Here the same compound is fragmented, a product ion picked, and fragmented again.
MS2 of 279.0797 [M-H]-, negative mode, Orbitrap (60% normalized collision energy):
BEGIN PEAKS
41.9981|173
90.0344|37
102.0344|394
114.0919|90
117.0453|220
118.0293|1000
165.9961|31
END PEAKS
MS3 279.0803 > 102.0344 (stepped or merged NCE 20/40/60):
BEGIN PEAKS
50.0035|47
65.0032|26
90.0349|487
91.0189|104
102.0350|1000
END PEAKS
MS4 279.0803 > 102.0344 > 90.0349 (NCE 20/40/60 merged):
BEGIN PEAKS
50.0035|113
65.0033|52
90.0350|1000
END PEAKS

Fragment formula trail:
C13H15N2O3S- -(C6H11NO3S)-> C7H4N- -(C)-> C6H4N-
{"formula": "C13H16N2O3S", "smiles": "CC(C)CCC(=O)NS(=O)(=O)c1cccc(C#N)c1"}
